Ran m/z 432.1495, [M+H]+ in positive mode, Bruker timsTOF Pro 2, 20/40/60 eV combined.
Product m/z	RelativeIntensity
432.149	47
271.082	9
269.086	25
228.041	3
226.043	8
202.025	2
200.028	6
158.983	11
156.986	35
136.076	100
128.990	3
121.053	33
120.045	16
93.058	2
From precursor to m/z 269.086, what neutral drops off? C9H9NO2
Neutral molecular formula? C22H23ClFN3O3
What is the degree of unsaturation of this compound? 12
What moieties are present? amide, lactam, methoxy, tertiary amine, benzene ring, piperazine, aryl fluoride
Molecular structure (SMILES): COc1ccccc1N1CCC(N2CCN(C(=O)c3c(F)cccc3Cl)CC2)C1=O
